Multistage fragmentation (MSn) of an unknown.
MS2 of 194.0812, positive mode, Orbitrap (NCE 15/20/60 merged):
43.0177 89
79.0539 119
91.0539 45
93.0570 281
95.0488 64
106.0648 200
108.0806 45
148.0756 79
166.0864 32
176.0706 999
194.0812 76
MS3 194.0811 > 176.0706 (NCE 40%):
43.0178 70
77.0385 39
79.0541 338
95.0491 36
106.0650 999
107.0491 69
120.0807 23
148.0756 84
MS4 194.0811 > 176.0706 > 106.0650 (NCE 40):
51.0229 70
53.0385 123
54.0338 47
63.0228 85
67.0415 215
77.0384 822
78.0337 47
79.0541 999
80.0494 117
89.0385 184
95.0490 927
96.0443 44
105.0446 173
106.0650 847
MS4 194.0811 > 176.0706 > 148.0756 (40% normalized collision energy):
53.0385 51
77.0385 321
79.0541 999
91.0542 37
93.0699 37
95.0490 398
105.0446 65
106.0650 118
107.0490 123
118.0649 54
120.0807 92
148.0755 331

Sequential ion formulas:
C10H12NO3+ -(H2O)-> C10H10NO2+ -(C3H2O2)-> C7H8N+
C10H12NO3+ -(H2O)-> C10H10NO2+ -(CO)-> C9H10NO+
{"adduct": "[M+H]+", "formula": "C10H11NO3", "smiles": "CC(=O)Nc1ccc(C)c(C(=O)O)c1", "name": "5-acetamido-2-methylbenzoic acid"}
